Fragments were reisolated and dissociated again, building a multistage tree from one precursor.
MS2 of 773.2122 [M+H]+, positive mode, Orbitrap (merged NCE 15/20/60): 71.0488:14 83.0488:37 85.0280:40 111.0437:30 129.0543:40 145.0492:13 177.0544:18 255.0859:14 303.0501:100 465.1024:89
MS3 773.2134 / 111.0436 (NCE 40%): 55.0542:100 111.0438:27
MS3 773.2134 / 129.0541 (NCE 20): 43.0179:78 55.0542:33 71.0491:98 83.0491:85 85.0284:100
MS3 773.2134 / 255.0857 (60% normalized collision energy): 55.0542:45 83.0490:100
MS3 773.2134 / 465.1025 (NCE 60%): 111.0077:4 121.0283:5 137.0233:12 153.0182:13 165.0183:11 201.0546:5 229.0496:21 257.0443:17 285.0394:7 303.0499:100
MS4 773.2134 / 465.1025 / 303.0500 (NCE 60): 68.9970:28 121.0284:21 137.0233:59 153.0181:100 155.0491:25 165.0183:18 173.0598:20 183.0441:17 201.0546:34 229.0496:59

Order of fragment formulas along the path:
C33H41O21+, minus C27H34O19 gives C6H7O2+
C33H41O21+, minus C27H32O18 gives C6H9O3+
C33H41O21+, minus C21H26O15 gives C12H15O6+
C33H41O21+, minus C12H20O9 gives C21H21O12+, minus C6H10O5 gives C15H11O7+
1. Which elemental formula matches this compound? C33H40O21
2. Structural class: Flavonoid glycosides
3. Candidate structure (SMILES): CC1OC(Oc2c(-c3ccc(O)c(O)c3)oc3cc(OC4OC(CO)C(O)C(O)C4O)cc(O)c3c2=O)C(O)C(O)C1OC1OC(CO)C(O)C(O)C1O
